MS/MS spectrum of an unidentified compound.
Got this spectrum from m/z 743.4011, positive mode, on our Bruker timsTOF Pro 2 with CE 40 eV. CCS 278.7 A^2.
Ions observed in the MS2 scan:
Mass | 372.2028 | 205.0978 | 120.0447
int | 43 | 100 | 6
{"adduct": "[2M+H]+", "neutral_mass": "371.1957", "precursor_ion": "C38H51N10O6+", "fragments": "372.2028 C19H26N5O3+, 205.0978 C11H13N2O2+, 120.0447 C7H6NO+", "formula": "C19H25N5O3", "rdbe": "10", "smiles": "Cc1noc(C2CCN(C(=O)c3ccc(NC(=O)NC(C)C)cc3)CC2)n1"}
